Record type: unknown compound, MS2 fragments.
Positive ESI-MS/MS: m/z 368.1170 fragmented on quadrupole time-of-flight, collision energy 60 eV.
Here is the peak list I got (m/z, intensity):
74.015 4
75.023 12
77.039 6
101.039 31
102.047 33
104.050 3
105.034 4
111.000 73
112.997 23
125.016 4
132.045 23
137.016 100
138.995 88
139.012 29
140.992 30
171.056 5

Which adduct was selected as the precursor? [M+H]+
Formula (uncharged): C20H18ClN3O2
Compound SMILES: C=CCNC(=O)c1ccccc1NCc1ncc(-c2ccccc2Cl)o1
